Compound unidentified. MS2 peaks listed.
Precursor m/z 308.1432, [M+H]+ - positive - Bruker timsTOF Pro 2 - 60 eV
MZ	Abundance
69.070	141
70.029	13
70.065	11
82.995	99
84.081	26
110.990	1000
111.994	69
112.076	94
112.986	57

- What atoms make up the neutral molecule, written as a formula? C15H21N3O2S
- SMILES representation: c1csc(C(=O)N2CCN(C(=O)N3CCCCC3)CC2)c1
